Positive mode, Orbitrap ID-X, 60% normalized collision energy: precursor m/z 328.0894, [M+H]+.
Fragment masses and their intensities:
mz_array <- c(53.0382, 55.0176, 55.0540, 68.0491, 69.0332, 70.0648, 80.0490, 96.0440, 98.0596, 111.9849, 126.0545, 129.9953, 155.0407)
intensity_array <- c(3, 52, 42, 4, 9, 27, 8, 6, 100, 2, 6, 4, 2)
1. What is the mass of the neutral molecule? 327.0831
2. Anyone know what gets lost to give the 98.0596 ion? C9H5F3N2O2
3. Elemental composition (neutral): C14H12F3N3O3
4. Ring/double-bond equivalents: 9
5. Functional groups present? lactam, benzene ring, aryl fluoride
6. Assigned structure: O=C1CC(c2nc(-c3cc(OC(F)F)ccc3F)no2)CCN1
